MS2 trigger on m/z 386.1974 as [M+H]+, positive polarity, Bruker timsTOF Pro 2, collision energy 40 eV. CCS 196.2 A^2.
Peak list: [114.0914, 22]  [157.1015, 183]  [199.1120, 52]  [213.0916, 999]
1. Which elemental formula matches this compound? C22H27NO5
2. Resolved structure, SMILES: C1COCCC1N(CCC(=O)O)C(=O)c1ccc(-c2cccc(C(C)C)c2)o1
3. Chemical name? 3-[N-(oxan-4-yl)-1-{5-[3-(propan-2-yl)phenyl]furan-2-yl}formamido]propanoic acid
